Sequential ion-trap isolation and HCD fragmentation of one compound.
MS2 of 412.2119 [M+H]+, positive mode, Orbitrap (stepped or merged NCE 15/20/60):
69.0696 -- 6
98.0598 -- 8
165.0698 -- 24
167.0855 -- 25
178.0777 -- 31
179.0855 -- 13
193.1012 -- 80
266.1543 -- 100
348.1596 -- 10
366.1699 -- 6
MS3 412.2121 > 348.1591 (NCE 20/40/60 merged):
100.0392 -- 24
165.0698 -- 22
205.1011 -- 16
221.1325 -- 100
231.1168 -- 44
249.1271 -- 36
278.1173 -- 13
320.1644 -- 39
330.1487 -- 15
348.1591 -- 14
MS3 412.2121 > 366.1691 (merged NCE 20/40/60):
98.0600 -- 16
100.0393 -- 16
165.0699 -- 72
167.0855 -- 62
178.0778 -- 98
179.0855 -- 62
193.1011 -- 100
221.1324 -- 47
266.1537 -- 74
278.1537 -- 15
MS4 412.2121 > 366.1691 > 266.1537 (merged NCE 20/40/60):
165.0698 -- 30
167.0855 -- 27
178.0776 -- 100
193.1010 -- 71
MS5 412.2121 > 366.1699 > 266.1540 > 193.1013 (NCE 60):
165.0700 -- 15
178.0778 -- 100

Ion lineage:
C24H30NO5+ -(C2H8O2)-> C22H22NO3+
C24H30NO5+ -(C2H6O)-> C22H24NO4+ -(C4H4O3)-> C18H20NO+ -(C3H7NO)-> C15H13+
{"formula": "C24H29NO5", "smiles": "CCOC(=O)C(C)CC(Cc1ccc(-c2ccccc2)cc1)NC(=O)CCC(=O)O", "name": "Sacubitril"}
